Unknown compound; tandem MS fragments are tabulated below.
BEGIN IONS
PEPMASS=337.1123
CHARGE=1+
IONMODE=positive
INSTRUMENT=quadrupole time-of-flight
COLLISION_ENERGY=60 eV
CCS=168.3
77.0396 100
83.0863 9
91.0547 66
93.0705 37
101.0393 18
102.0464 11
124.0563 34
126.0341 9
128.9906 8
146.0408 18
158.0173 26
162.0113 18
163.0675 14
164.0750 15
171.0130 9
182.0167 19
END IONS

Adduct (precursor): [M+H]+
Neutral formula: C17H18ClFN2O2
Assigned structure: Fc1cccc(Cl)c1CCc1noc(C23CCCC2OCC3)n1
So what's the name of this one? rac-5-[(3aR,6aS)-hexahydro-2H-cyclopenta[b]furan-3a-yl]-3-[2-(2-chloro-6-fluorophenyl)ethyl]-1,2,4-oxadiazole
